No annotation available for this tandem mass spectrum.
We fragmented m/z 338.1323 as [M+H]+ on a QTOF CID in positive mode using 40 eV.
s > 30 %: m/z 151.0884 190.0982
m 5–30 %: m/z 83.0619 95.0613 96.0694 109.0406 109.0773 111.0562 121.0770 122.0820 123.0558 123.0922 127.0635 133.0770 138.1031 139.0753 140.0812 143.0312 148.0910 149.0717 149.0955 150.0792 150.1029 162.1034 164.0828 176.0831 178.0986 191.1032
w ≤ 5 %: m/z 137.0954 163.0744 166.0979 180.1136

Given [M+H]+, one obtains M = 338.1323 - 1.0073 = 337.1250 Da.
58 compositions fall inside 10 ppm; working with C16H17F2N3O3 (+3.6 ppm; RDBE 9).
Fragment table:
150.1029 C8H12N3+, loss of C8H6F2O3
150.0792 C8H10N2O+, loss of C8H8F2NO2
138.1031 C7H12N3+, loss of C9H6F2O3
123.0558 C6H7N2O+, loss of C10H11F2NO2
96.0694 C5H8N2+, loss of C11H10F2NO3
Product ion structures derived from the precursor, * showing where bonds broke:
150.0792 *C1CCOC1c1nccn1C
123.0558 *COC(*)c1nccn1C
96.0694 *C(*)c1nccn1C
Final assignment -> 2-(2,4-difluorophenoxy)-N-[(2S,3S)-2-(1-methyl-1H-imidazol-2-yl)oxolan-3-yl]acetamide, C16H17F2N3O3, Cn1ccnc1C1OCCC1NC(=O)COc1ccc(F)cc1F
